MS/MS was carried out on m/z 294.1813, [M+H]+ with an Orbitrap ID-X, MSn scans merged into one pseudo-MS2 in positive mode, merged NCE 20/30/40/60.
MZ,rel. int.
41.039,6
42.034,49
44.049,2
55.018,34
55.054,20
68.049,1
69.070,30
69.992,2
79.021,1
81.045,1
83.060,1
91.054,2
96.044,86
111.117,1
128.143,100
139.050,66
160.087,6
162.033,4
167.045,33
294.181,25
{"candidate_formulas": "C15H23N3O3 (+0.3 ppm), C13H25F2N3S (+1.0 ppm), C10H24ClN7O (+3.2 ppm), C12H24FN3O4 (-3.6 ppm); 6 CHNOPSFCl formulas within 5 ppm", "formula": "C15H23N3O3", "precursor_ion": "C15H24N3O3+", "fragments": "167.045 C7H7N2O3+, 139.050 C6H7N2O2+, 128.143 C8H18N+, 96.044 C5H6NO+, 69.070 C5H9+, 55.054 C4H7+, 55.018 C3H3O+, 42.034 C2H4N+", "smiles": "c1(=O)[nH]c(=O)[nH]c(C)c1CC(=O)N1CC(C)CCCC1C"}
